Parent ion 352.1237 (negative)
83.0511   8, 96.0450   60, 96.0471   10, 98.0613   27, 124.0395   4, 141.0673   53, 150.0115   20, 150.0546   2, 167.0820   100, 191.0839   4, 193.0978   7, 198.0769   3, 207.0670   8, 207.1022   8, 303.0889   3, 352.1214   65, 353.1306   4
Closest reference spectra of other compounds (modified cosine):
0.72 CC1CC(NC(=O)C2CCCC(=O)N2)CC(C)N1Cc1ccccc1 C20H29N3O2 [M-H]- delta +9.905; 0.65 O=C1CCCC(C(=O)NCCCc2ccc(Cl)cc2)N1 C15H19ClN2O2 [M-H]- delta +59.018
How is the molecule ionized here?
[M-H]-
Formula:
C17H21ClFN3O2
Elucidated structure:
O=C1CCCC(C(=O)NC2CCN(Cc3ccc(Cl)cc3F)C2)N1
Assigned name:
(2R)-N-[(3R)-1-[(4-chloro-2-fluorophenyl)methyl]pyrrolidin-3-yl]-6-oxopiperidine-2-carboxamide
Which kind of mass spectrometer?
Bruker timsTOF Pro 2
CE:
40 eV
CCS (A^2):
189.7
